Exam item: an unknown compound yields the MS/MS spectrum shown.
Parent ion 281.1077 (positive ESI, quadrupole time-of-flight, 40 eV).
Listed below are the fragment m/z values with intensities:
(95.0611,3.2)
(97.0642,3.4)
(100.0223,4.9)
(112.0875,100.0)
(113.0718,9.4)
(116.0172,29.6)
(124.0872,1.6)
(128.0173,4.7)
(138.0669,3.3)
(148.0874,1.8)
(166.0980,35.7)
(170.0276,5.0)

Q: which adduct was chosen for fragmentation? [M+H]+. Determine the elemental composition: C12H16N4O2S. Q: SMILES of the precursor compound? Cc1cc(NC(=O)CCn2c(C)csc2=O)n(C)n1. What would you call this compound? N-(1,3-dimethyl-1H-pyrazol-5-yl)-3-(4-methyl-2-oxo-2,3-dihydro-1,3-thiazol-3-yl)propanamide.
